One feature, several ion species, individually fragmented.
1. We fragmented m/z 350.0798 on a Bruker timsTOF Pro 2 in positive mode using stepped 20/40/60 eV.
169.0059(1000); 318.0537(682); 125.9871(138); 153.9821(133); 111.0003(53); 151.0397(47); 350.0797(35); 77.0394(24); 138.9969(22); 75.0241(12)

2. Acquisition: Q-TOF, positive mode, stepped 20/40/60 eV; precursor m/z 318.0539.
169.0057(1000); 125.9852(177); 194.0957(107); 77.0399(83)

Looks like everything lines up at 349.0725 from 350.0798 as [M+H]+; 349.0728 from 318.0539 as [M+H-CH3OH]+ neutral.
{"formula": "C17H16ClNO5", "fragments": "from the [M+H-CH3OH]+ precursor, 169.0057 C8H6ClO2+, 125.9852 C6H3ClO+, 77.0399 C6H5+", "smiles": "c1(NC(=O)c2c(Cl)cccc2OC)ccc(C(=O)OC)c(OC)c1"}
